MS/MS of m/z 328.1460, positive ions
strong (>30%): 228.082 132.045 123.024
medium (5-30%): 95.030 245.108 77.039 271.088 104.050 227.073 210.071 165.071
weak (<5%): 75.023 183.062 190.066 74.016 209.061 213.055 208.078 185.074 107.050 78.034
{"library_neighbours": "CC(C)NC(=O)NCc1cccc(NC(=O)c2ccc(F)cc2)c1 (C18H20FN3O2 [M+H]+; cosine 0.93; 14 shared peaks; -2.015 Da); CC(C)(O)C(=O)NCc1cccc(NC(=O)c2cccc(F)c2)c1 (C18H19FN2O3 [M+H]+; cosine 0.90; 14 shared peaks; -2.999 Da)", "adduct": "[M+H]+", "formula": "C18H18FN3O2", "diagnostic_ions": "77.039 = phenyl", "name": "N-(3-{[(cyclopropylcarbamoyl)amino]methyl}phenyl)-4-fluorobenzamide", "smiles": "O=C(NCc1cccc(NC(=O)c2ccc(F)cc2)c1)NC1CC1", "instrument": "Bruker timsTOF Pro 2", "collision_energy": "stepped 20/40/60 eV", "ccs": "178.5"}
